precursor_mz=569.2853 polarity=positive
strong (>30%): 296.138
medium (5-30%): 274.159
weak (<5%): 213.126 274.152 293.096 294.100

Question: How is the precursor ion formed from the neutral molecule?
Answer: [2M+Na]+
Question: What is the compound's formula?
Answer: C15H19N3O2
Question: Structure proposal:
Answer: CC1CN(C(=O)Cc2cnn3ccccc23)CCCO1
Question: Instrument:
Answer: Bruker timsTOF Pro 2
Question: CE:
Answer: 40 eV
Question: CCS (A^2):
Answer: 226.1
